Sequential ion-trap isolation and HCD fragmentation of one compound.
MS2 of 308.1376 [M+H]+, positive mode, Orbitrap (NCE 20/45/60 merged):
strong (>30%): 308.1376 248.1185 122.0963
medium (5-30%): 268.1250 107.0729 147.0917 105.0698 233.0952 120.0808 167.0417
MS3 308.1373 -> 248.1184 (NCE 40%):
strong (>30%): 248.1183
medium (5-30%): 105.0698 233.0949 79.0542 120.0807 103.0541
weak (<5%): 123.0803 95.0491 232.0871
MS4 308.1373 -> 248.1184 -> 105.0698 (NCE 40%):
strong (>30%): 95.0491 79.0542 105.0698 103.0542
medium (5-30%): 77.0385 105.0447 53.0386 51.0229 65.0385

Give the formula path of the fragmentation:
C16H17F3N3+ -(F3H3)-> C16H14N3+ -(C8H5N3)-> C8H9+
1. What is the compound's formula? C16H16F3N3
2. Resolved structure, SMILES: NC(=Nc1ccccc1C(F)(F)F)Nc1cc(C)cc(C)c1
3. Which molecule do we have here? 1A-116
